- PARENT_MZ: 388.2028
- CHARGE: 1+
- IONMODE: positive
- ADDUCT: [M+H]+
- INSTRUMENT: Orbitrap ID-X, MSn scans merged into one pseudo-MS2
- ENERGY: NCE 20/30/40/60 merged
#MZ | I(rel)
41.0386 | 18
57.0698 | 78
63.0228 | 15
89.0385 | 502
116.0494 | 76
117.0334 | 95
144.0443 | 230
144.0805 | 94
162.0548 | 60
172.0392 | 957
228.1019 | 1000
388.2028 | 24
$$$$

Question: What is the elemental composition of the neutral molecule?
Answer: C24H25N3O2
Question: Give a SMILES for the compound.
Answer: CC(C)Cn1cc(C(=O)NCCc2c[nH]c3ccccc23)c2ccccc2c1=O
